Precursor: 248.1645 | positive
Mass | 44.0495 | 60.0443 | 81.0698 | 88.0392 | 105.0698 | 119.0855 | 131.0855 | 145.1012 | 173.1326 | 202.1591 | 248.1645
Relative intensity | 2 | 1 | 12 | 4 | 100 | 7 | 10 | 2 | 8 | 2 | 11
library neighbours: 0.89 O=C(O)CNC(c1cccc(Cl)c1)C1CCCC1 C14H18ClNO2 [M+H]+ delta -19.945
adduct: [M+H]+
formula: C15H21NO2
smiles: c1cc(C)ccc1C1C(C)CCCN1CC(=O)O
instrument: Orbitrap ID-X
collision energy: NCE 30%
